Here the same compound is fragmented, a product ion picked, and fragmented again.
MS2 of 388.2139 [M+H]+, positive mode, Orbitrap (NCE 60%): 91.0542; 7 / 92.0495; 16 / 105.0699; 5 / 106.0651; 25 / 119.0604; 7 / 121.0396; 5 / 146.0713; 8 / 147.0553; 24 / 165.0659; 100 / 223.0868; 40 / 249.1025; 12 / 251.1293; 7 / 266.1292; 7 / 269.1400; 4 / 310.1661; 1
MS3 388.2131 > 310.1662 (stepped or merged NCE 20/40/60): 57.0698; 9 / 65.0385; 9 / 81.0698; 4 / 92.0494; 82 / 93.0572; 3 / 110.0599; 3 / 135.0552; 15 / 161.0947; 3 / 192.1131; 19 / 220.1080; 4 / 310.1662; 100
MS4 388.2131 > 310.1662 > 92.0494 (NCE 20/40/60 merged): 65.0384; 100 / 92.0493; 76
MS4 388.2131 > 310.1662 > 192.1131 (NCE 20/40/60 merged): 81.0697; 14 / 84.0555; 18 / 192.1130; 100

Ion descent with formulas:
C23H26N5O+ -(C6H6)-> C17H20N5O+ -(C11H14N4O)-> C6H6N+
C23H26N5O+ -(C6H6)-> C17H20N5O+ -(C7H6N2)-> C10H14N3O+
{"formula": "C23H25N5O", "smiles": "O=C(NCCc1cccnc1)c1cccnc1N1CCNC(c2ccccc2)C1", "name": "2-(3-PHENYLPIPERAZIN-1-YL)-N-[2-(PYRIDIN-3-YL)ETHYL]PYRIDINE-3-CARBOXAMIDE"}
